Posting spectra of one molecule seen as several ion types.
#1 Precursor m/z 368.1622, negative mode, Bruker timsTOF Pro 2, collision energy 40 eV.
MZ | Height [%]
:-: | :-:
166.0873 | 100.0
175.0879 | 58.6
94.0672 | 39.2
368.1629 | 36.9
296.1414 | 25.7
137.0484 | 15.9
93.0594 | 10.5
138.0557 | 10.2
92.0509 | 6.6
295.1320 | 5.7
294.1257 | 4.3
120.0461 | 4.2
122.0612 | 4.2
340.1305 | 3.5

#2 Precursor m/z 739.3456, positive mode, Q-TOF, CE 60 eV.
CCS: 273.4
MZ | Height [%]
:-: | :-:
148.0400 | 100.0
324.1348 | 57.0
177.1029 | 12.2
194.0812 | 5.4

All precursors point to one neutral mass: 369.1695 from 368.1622 as [M-H]-, 369.1692 from 739.3456 as [2M+H]+.
Formula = C20H23N3O4
Fragments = from the [M-H]- precursor, 296.1414 C17H18N3O2-; 175.0879 C10H11N2O-; 166.0873 C9H12NO2-; 137.0484 C7H7NO2-; 94.0672 C6H8N-
Name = ethyl 2,4-dimethyl-5-{[4-(2-oxopyrrolidin-1-yl)phenyl]carbamoyl}-1H-pyrrole-3-carboxylate
Smiles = CCOC(=O)c1c(C)[nH]c(C(=O)Nc2ccc(N3CCCC3=O)cc2)c1C
